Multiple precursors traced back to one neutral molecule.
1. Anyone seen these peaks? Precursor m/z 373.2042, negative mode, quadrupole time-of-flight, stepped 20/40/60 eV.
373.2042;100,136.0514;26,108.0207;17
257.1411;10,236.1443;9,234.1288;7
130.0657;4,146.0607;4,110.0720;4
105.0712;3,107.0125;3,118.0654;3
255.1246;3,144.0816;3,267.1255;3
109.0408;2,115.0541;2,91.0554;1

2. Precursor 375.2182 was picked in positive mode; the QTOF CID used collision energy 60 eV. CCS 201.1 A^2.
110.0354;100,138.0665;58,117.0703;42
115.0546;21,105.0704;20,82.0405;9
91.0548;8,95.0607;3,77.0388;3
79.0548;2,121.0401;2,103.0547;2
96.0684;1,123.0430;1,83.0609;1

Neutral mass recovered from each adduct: 374.2115 from 373.2042 as [M-H]-, 374.2109 from 375.2182 as [M+H]+.
1. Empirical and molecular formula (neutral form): C23H26N4O
2. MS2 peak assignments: from the [M+H]+ precursor, 138.0665 C6H8N3O+, 117.0703 C9H9+, 115.0546 C9H7+, 110.0354 C4H4N3O+, 105.0704 C8H9+
3. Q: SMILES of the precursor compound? CCn1cc(NC(=O)N(Cc2ccc(C)cc2)C2CCc3ccccc32)cn1
4. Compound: 1-(2,3-dihydro-1H-inden-1-yl)-3-(1-ethyl-1H-pyrazol-4-yl)-1-[(4-methylphenyl)methyl]urea
